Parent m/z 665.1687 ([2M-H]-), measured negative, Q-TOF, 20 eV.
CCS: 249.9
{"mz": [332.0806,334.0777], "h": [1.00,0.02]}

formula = C16H16ClN3O3
rdbe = 10
